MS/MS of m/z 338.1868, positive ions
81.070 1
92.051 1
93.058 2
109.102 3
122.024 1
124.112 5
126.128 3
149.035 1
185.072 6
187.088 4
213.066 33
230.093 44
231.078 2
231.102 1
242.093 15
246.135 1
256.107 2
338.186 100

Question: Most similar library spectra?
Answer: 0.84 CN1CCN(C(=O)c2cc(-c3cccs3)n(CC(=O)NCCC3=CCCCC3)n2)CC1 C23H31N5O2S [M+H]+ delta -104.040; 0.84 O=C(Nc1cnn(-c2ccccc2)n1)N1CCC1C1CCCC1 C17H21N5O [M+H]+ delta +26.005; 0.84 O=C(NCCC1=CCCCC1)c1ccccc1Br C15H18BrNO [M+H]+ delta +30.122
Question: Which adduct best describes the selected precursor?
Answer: [M+H]+
Question: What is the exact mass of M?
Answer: 337.1790
Question: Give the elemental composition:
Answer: C20H23N3O2
Question: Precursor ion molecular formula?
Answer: C20H24N3O2+
Question: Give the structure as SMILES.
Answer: O=C(NC1CC12CCCCC2)c1ncccc1OCc1ccncc1
Question: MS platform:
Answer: Bruker timsTOF Pro 2
Question: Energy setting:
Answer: 20 eV
Question: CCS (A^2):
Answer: 186.5
